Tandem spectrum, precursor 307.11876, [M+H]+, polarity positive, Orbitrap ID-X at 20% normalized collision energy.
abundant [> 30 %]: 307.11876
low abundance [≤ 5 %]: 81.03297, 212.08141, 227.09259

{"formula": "C17H14N4O2", "name": "IRAK inhibitor 2", "smiles": "c1cc(NCc2ccco2)nn2c(-c3ccc(O)cc3)cnc12"}
